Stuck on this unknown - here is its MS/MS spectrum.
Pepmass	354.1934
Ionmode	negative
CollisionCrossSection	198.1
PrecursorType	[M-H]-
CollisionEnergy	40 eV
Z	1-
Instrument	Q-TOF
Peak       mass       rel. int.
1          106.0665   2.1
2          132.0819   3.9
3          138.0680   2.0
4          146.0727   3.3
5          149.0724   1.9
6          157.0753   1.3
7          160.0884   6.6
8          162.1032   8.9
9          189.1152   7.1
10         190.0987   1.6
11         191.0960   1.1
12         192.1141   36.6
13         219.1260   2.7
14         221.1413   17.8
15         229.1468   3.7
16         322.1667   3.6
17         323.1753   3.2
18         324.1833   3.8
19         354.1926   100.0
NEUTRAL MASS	355.2008
PRECURSOR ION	C19H24N5O2-
FRAGMENTS	221.1413 C11H17N4O-, 192.1141 C10H14N3O-, 162.1032 C9H12N3-
FORMULA	C19H25N5O2
RDBE	10
GROUPS	amide, methoxy, pyrrolidine
SMILES	COCc1n[nH]c(C2CN(C(=O)c3cccn3C3CC3)CC2C2CC2)n1
